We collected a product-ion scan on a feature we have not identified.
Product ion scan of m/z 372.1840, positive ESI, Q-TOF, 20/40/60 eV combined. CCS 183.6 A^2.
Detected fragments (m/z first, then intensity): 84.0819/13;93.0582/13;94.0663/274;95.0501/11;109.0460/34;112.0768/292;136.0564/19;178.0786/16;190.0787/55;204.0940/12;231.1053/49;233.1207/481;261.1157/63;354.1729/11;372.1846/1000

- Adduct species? [M+H]+
- Formula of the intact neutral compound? C19H22FN5O2
- Suggested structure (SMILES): O=C(C1CC2OCCC2N1)N1CCn2c(Cc3cccc(F)c3)nnc2C1
